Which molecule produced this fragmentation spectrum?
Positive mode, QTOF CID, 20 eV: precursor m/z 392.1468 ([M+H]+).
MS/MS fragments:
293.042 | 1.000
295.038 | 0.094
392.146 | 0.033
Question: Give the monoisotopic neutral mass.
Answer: 391.1388
Question: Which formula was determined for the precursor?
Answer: C19H26N3O2S2+
Question: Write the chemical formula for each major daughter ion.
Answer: 293.042 C13H13N2O2S2+
Question: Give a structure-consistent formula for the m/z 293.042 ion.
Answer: C13H13N2O2S2+
Question: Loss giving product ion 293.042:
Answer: C6H13N
Question: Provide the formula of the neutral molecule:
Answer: C19H25N3O2S2
Question: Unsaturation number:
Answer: 9
Question: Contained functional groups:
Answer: amide; thioether; thiophene; pyrimidine
Question: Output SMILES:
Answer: C=CCn1c(SCC(=O)NC2CCCCC2)nc2sc(CC)cc2c1=O
